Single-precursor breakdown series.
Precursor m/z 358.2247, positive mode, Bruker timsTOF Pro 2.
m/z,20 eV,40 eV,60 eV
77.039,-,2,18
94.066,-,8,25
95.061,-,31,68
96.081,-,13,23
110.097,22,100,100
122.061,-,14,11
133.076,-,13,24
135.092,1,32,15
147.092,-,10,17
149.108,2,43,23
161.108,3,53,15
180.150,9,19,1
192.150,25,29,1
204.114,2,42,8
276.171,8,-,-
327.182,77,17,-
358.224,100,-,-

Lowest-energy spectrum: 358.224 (C19H28N5O2+) on top. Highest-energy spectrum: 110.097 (C7H12N+) on top.
ADDUCT: [M+H]+
FRAGMENTS: 327.182 C18H23N4O2+; 204.114 C11H14N3O+; 192.150 C11H18N3+; 180.150 C10H18N3+; 161.108 C10H13N2+; 149.108 C9H13N2+; 147.092 C9H11N2+; 135.092 C8H11N2+
FORMULA: C19H27N5O2
SMILES: CN1CCCC(CNC(=O)c2noc3c2CCCC3)C1c1ccnn1C
